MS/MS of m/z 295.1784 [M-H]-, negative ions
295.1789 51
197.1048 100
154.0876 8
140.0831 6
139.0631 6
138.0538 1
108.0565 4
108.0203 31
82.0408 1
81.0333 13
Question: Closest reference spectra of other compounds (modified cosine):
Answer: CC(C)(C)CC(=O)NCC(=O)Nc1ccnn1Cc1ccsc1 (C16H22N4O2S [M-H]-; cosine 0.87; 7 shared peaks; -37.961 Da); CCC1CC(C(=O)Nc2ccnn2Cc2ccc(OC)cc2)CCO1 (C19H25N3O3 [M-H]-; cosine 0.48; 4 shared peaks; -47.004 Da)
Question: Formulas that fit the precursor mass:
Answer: C11H25FN4O4 (-1.0 ppm), C14H24N4O3 (+2.8 ppm), C11H28N4O3S (-8.6 ppm); 13 CHNOPSFCl formulas within 10 ppm
Question: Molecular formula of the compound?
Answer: C14H24N4O3
Question: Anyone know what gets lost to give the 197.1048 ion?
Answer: C6H10O
Question: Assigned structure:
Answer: COCCn1ccc(NC(=O)CNC(=O)CC(C)(C)C)n1
Question: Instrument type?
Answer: Bruker timsTOF Pro 2
Question: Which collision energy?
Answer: stepped 20/40/60 eV
Question: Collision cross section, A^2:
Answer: 182.8
